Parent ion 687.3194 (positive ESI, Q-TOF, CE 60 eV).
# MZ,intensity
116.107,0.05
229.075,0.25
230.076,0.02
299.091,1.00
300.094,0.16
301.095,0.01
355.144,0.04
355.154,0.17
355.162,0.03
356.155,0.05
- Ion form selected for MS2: [2M+Na]+
- Give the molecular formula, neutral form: C17H21FN4O2
- Elemental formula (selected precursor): C34H42F2N8NaO4+
- Functional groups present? lactam; aniline nitrogen; benzene ring; aryl fluoride
- Can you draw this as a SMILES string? c1cc(N2CCCC2=O)cc(NCc2nc(C(C)(C)C)no2)c1F
